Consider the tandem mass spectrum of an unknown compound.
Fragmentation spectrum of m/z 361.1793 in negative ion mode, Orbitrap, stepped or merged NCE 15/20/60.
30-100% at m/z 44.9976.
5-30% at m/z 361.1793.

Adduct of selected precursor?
[M+HCOO]-
What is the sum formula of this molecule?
C15H28N2O3S
Candidate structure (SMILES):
CS(=O)(=O)N1CCC(CNC(=O)CCC2CCCC2)CC1
